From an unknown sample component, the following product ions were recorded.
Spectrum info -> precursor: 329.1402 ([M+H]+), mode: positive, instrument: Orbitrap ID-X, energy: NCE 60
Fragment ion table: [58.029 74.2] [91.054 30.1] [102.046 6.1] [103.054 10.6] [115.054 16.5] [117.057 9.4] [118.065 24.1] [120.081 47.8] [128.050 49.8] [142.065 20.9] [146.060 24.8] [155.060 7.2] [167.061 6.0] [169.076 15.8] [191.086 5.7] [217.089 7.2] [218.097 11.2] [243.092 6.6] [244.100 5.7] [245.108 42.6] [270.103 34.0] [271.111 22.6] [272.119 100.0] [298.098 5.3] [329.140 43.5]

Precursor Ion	C20H17N4O+
Formula	C20H16N4O
Smiles	c1(-c2ccc(C(=O)NC)cc2)cnc2cnc(-c3ccccc3)cn12
Name	AZ32
